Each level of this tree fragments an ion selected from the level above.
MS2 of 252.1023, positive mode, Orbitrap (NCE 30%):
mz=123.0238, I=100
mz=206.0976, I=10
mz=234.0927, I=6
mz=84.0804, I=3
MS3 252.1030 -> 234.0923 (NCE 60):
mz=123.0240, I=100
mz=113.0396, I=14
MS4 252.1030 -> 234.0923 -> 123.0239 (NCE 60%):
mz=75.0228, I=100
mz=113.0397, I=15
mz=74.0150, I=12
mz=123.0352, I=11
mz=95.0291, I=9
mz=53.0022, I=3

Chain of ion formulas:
C13H15FNO3+ -(H2O)-> C13H13FNO2+ -(C6H9NO)-> C7H4FO+
Adduct	[M+H]+
Formula	C13H14FNO3
Smiles	O=C(O)C1CCCN(C(=O)c2ccccc2F)C1
